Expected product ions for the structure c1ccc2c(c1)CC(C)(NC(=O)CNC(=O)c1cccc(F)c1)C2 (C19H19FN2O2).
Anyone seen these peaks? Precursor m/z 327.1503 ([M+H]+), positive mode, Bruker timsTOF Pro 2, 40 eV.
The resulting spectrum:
ion 91.0542: 18 <C7H7+>; ion 95.0290: 7 <C6H4F+>; ion 116.0623: 4 <C9H8+>; ion 123.0245: 100 <C7H4FO+>; ion 131.0860: 77 <C10H11+>; ion 152.0511: 7 <C8H7FNO+>
